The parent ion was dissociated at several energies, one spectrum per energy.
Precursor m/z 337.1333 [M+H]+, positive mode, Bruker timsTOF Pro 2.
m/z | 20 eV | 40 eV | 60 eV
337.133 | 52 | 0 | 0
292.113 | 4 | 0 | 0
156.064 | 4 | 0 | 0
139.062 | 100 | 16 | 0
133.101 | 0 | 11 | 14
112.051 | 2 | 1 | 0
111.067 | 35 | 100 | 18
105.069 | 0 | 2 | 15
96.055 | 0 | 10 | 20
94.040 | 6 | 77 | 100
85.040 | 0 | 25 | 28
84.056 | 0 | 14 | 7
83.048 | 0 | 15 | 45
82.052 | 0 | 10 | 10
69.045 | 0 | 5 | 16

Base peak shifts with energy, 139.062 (C5H7N4O+) first, then 94.040 (C4H4N3+) at the top of the ramp.
{"fragments": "139.062 C5H7N4O+, 133.101 C10H13+, 111.067 C4H7N4+, 96.055 C4H6N3+, 94.040 C4H4N3+, 84.056 C3H6N3+, 82.052 C4H6N2+, 69.045 C3H5N2+", "formula": "C15H20N4O3S", "name": "2-[4-(2,3,5,6-tetramethylbenzenesulfonamido)-1H-pyrazol-1-yl]acetamide", "smiles": "c1(C)c(C)cc(C)c(C)c1S(=O)(=O)Nc1cnn(CC(N)=O)c1"}
